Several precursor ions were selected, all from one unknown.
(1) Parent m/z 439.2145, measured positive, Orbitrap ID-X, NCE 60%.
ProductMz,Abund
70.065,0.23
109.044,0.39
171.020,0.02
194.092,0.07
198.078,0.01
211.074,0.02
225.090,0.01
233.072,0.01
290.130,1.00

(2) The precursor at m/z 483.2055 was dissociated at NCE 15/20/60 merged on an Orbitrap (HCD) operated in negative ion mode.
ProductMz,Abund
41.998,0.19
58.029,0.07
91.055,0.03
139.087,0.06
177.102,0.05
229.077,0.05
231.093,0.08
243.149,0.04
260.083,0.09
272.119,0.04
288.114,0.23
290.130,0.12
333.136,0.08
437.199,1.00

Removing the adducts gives 438.2072 from 439.2145 as [M+H]+, 438.2073 from 483.2055 as [M+HCOO]-.
Formula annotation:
C24H27FN4O3
Assigned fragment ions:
from the [M+HCOO]- precursor, 437.199 C24H26FN4O3-; 243.149 C15H19N2O-; 91.055 C7H7-; 58.029 C2H4NO-; 41.998 CNO-
Canonical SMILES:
O=C(CN1CCC2(CC1)NC(=O)N(Cc1ccc(F)cc1)C2=O)NCCc1ccccc1
